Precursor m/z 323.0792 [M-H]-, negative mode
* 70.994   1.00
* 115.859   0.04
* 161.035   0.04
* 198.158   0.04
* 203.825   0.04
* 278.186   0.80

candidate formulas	C9H18ClN6O3P (-0.5 ppm), C14H14F2N4OS (+2.6 ppm), C14H22Cl2O4 (-9.4 ppm); 71 CHNOPSFCl formulas within 10 ppm
formula	C14H14F2N4OS
smiles	Cc1nnsc1C(=O)NC1CCN(c2ccc(F)cc2F)C1
instrument	Bruker timsTOF Pro 2
collision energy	40 eV
ccs	193.8
